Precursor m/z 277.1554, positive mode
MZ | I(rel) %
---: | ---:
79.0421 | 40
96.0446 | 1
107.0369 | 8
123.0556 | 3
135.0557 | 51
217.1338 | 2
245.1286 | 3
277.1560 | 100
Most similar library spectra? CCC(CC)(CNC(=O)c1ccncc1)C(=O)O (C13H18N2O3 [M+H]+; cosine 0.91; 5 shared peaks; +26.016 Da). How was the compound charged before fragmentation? [M+H]+. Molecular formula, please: C15H20N2O3. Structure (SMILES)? C1CCCCC1(CNC(=O)c1ccncc1)C(=O)OC. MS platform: Bruker timsTOF Pro 2. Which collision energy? stepped 20/40/60 eV. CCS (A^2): 174.7.
